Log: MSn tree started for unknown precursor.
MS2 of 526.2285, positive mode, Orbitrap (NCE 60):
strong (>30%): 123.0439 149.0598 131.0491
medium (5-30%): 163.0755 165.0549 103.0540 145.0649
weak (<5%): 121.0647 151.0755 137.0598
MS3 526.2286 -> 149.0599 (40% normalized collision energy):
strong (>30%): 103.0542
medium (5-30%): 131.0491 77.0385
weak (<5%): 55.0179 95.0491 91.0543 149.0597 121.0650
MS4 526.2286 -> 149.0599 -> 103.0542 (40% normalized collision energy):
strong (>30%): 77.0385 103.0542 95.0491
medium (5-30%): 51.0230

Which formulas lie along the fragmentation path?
C25H36NO11+ -(C16H27NO9)-> C9H9O2+ -(CH2O2)-> C8H7+
Precursor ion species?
[M+NH4]+
Which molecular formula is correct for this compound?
C25H32O11
Compound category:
Phenylpropanoids and polyketides > Diarylheptanoids > Linear diarylheptanoids
State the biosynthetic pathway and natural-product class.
Shikimates and Phenylpropanoids / Diarylheptanoids / Linear diarylheptanoids
2D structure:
O=C(CCc1ccc(O)c(O)c1)CC(CCc1ccc(O)c(O)c1)OC1OC(CO)C(O)C(O)C1O
Identify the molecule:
Hirsutanonol5-O-glucoside
